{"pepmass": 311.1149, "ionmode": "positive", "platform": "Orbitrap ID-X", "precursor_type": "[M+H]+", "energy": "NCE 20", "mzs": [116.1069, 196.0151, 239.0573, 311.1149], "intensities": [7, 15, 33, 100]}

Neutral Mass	310.1075
Candidate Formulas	C11H17F3N4OS (+0.3 ppm), C9H14N10OS (+1.1 ppm), C12H22O7S (-3.2 ppm); 23 CHNOPSFCl formulas within 5 ppm
Formula	C11H17F3N4OS
Rdbe	4
Smiles	CC1(C)CN(CCNc2nc(C(F)(F)F)ns2)CCO1
